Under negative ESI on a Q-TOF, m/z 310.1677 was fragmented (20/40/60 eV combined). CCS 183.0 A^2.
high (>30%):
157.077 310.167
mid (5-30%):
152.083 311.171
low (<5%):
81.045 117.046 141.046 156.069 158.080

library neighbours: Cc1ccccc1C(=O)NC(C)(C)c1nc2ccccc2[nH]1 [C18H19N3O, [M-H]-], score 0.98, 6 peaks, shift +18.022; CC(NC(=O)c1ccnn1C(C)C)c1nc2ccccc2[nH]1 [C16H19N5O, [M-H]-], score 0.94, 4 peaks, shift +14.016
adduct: [M-H]-
neutral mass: 311.1746
candidate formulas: C17H21N5O (+1.2 ppm), C15H26N3O2P (-4.1 ppm), C11H26ClN5O3 (+8.2 ppm); 20 CHNOPSFCl formulas within 10 ppm
formula: C17H21N5O
fragments: 157.077 C10H9N2-, 152.083 C7H10N3O-, 141.046 C9H5N2-, 117.046 C7H5N2-
smiles: CCn1nc(C)cc1C(=O)NC(C)(C)c1nc2ccccc2[nH]1
name: N-[2-(1H-1,3-benzodiazol-2-yl)propan-2-yl]-1-ethyl-3-methyl-1H-pyrazole-5-carboxamide
